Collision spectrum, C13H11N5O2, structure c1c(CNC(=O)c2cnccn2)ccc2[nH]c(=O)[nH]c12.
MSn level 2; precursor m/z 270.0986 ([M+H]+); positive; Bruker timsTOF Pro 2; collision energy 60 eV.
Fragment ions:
strong (>30%): 92.050 147.056 148.063
medium (5-30%): 65.039 77.039 80.051 81.045 104.049 107.062 119.061 133.040 134.048 135.056 190.062
weak (<5%): 93.058 106.051
Ion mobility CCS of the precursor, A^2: 172.4
